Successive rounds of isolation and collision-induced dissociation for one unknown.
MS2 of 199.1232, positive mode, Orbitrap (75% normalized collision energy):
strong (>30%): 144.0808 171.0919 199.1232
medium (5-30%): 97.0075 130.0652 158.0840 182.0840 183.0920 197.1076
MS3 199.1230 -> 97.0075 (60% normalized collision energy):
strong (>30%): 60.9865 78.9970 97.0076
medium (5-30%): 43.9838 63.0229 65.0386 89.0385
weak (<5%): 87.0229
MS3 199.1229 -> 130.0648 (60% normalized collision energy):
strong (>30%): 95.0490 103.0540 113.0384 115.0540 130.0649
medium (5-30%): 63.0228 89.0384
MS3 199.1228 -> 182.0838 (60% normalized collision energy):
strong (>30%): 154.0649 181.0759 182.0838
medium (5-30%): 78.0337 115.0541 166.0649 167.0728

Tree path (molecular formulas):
C13H15N2+ -(CH5)-> C12H10N2+
- Anyone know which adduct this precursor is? [M+H]+
- Empirical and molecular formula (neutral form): C13H14N2
- Class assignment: Organoheterocyclic compounds > Quinolines and derivatives > Benzoquinolines
- SMILES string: Nc1c2c(nc3ccccc13)CCCC2
- Any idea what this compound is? Tacrine
